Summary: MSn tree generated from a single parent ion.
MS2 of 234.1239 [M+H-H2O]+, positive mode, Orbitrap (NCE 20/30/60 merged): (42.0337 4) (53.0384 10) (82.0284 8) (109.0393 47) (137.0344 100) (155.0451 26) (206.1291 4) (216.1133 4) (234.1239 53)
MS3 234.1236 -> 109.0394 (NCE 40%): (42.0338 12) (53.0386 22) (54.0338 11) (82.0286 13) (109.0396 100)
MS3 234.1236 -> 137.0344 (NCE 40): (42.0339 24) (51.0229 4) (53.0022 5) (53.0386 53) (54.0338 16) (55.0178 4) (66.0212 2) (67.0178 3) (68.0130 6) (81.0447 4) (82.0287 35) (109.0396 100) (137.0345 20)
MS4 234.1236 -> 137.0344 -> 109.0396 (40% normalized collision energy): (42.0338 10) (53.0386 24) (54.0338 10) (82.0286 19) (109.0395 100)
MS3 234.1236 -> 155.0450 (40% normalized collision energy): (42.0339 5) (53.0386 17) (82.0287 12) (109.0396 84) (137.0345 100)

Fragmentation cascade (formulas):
C12H16N3O2+ -(C7H11NO)-> C5H5N2O+
C12H16N3O2+ -(C6H11N)-> C6H5N2O2+ -(CO)-> C5H5N2O+
Q: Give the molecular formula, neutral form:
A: C12H17N3O3
Q: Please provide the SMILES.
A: CC1CCN(C(=O)c2c(C(=O)O)cnn2C)CC1
